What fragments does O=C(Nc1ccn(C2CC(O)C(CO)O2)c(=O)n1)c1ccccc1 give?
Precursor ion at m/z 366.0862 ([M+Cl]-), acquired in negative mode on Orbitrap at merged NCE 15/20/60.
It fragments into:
#m/z|Relative
41.9979|314
66.0342|59
91.0293|145
145.0399|33
171.0551|96
197.0705|139
214.0604|850
287.1016|144
330.1071|1000
